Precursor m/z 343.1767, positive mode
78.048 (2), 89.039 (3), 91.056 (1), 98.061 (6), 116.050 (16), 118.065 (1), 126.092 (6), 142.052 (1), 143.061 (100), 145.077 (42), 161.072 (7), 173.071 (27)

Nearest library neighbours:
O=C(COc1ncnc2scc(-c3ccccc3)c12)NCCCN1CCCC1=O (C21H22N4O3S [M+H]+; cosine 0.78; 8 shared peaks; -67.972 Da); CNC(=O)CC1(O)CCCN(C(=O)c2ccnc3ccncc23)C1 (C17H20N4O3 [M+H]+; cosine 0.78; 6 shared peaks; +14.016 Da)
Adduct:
[M+H]+
Which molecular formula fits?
C18H22N4O3
Which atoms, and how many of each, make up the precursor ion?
C18H23N4O3+
What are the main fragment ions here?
173.071 C10H9N2O+; 161.072 C9H9N2O+; 145.077 C9H9N2+; 143.061 C9H7N2+; 116.050 C8H6N+
Structure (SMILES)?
N#Cc1c2c(cn(CC(=O)NCCCN3CCCC3=O)c1=O)CCC2
Molecule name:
2-{4-cyano-3-oxo-2H,3H,5H,6H,7H-cyclopenta[c]pyridin-2-yl}-N-[3-(2-oxopyrrolidin-1-yl)propyl]acetamide
Instrument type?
Bruker timsTOF Pro 2
CE:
60 eV
Collision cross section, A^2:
178.9
